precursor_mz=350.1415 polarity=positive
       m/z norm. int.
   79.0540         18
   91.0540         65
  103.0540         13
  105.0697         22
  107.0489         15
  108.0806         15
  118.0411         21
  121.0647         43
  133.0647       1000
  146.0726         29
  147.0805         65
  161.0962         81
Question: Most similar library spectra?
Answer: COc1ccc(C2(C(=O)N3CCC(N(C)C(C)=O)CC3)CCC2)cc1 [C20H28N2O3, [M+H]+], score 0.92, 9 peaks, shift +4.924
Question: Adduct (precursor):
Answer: [M+H]+
Question: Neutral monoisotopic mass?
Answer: 349.1348
Question: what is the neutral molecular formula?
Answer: C18H23NO4S
Question: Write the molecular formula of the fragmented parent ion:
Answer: C18H24NO4S+
Question: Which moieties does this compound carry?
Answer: amide, sulfone, methoxy, benzene ring, pyrrolidine
Question: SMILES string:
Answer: COc1ccc(C2(C(=O)N3CC4CCS(=O)(=O)C4C3)CCC2)cc1
Question: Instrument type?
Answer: Orbitrap ID-X
Question: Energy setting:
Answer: 60% (normalized)
